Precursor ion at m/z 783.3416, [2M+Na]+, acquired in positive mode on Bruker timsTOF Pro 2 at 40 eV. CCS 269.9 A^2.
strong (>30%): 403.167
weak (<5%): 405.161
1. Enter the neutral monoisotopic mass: 380.1770
2. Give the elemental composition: C19H28N2O4S
3. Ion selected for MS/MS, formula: C38H56N4NaO8S2+
